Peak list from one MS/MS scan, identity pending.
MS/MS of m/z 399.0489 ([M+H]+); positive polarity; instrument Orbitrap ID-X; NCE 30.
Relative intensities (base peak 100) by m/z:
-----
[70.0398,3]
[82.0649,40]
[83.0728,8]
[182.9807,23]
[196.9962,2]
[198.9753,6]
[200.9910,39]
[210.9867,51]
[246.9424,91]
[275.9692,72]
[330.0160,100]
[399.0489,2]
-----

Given [M+H]+, one obtains M = 399.0489 - 1.0073 = 398.0416 Da.
The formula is C15H19BrN4O2S (+1.0 ppm, RDBE 8).
Can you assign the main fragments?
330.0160 C13H17BrNO2S+, loss of C2H3N3
275.9692 C9H11BrNO2S+, loss of C6H9N3
246.9424 C8H8BrO2S+, loss of C7H12N4
182.9807 C8H8Br+, loss of C7H12N4O2S
83.0728 C5H9N+, loss of C10H11BrN3O2S
82.0649 C5H8N+, loss of C10H12BrN3O2S
Observed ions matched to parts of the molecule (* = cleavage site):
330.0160 *C1CCCN(S(=O)(=O)c2c(C)cc(Br)cc2C)C1
246.9424 *S(=O)(=O)c1c(C)cc(Br)cc1C
182.9807 *c1c(C)cc(Br)cc1C
83.0728 *C1CCCN(*)C1
Taken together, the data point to 1-(4-bromo-2,6-dimethylbenzenesulfonyl)-3-(1H-1,2,4-triazol-1-yl)piperidine (C15H19BrN4O2S; Cc1cc(Br)cc(C)c1S(=O)(=O)N1CCCC(n2cncn2)C1).
